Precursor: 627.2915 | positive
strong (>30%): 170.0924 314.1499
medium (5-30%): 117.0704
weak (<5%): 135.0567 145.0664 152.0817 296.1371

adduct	[2M+H]+
formula	C17H19N3O3
smiles	O=C(NC1COCC1Oc1cn[nH]c1)C1Cc2ccccc2C1
instrument	Bruker timsTOF Pro 2
collision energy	40 eV
ccs	237.6
